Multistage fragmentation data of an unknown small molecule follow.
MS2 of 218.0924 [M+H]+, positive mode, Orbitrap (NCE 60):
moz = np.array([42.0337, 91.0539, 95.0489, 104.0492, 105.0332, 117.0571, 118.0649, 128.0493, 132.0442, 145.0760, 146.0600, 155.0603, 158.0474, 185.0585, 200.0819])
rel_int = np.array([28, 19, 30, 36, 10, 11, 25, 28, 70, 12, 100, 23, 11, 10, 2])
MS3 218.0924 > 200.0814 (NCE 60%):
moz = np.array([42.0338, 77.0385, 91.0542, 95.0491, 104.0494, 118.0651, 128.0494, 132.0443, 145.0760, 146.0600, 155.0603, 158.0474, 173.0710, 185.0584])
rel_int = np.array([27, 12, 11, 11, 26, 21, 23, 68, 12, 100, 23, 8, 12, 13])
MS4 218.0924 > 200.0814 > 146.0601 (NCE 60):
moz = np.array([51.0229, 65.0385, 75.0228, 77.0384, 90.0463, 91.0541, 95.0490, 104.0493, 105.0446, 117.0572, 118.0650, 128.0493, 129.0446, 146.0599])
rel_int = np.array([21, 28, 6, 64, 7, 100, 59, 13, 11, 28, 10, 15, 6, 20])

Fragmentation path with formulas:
C11H12N3O2+ -(H2O)-> C11H10N3O+ -(C2H2N2)-> C9H8NO+
What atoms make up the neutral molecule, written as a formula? C11H11N3O2
SMILES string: Cn1cc(Nc2ccccc2)c(C(=O)O)n1
